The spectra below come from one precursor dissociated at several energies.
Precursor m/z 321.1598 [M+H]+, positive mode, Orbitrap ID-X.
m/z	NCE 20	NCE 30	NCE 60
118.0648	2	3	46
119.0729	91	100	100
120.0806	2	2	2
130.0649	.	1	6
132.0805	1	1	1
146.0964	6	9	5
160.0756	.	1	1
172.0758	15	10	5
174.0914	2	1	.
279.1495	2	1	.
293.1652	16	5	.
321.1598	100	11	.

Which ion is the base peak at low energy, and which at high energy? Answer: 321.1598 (C20H21N2O2+) and 119.0729 (C8H9N+), respectively.
Question: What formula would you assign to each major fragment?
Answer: 293.1652 C19H21N2O+, 172.0758 C11H10NO+, 119.0729 C8H9N+, 118.0648 C8H8N+
Question: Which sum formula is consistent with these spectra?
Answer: C20H20N2O2
Question: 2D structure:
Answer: CCc1ccccc1N1C(=O)CC(N2CCc3ccccc32)C1=O
